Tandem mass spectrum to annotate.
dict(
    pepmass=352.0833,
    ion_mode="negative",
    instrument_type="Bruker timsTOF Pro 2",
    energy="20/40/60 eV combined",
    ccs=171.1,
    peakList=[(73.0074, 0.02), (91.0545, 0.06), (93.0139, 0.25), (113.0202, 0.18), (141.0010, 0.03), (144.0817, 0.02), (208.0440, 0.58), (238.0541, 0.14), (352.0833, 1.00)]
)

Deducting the [M-H]- adduct from the precursor gives 352.0833 + 1.0073 = 353.0906 Da.
98 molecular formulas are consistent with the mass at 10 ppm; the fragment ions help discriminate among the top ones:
C12H15N7O4S -0.1 ppm, 100%
C12H12F5N5O2 -1.5 ppm, 100%
C17H17F2NO3S +2.4 ppm, 100%
No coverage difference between C17H17F2NO3S and C12H15N7O4S was observed; formula = C17H17F2NO3S (+2.4 ppm, RDBE 9).
The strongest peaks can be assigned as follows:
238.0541 C11H12NO3S-, loss of C6H4F2
208.0440 C10H10NO2S-, loss of C7H6F2O
113.0202 C6H3F2-, loss of C11H13NO3S
93.0139 C6H2F-, loss of C11H14FNO3S
Observed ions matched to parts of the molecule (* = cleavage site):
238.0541 *C1(NS(=O)(=O)c2ccccc2)CCOCC1
113.0202 *c1ccc(F)cc1F
Confirmed: c1ccccc1S(=O)(=O)NC1(c2ccc(F)cc2F)CCOCC1 (C17H17F2NO3S).
